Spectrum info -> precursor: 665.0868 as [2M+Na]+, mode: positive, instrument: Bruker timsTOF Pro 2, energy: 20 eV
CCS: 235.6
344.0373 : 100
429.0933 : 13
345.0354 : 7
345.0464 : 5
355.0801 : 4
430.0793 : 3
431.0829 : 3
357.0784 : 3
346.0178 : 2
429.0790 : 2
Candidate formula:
C12H13F2NO5S
Groups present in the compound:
carboxylic acid; sulfonamide; benzene ring; morpholine; aryl fluoride
Predicted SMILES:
O=C(O)C1COCCN1S(=O)(=O)Cc1cccc(F)c1F
